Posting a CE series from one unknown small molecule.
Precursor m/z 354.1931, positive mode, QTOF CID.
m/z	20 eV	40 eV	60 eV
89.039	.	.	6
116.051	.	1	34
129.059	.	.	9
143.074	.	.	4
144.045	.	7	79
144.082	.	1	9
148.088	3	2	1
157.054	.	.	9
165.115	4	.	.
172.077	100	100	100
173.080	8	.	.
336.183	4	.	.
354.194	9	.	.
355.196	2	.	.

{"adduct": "[M+H]+", "formula": "C19H23N5O2", "smiles": "CCn1cc(C(=O)NCC2CC(c3nnc[nH]3)CC2O)c2ccccc21"}
